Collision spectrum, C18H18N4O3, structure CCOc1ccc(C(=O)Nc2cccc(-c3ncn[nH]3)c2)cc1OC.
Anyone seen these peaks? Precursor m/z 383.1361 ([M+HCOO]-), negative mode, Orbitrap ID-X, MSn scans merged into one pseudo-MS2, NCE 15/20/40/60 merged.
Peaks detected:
mz,intensity
337.1305,100
322.1072,2
309.0993,34
308.0915,36
307.0843,4
293.0689,8
292.0612,2
279.0889,3
249.0781,2
185.0473,15
173.0834,12
158.0600,11
117.0460,10
109.0297,27
108.0218,10
107.0140,2
105.0222,5
80.0268,2
